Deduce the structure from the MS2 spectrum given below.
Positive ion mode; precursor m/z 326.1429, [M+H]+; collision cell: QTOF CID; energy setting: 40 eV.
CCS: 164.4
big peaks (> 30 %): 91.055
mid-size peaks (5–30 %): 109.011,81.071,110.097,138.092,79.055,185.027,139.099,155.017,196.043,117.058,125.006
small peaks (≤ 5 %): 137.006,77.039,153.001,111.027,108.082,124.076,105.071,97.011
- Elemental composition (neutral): C16H23NO4S
- Which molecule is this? 9-[2-(methoxymethyl)benzenesulfonyl]-6-oxa-9-azaspiro[3.6]decane
- Compound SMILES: O=S(=O)(c1ccccc1COC)N1CCOCC2(CCC2)C1
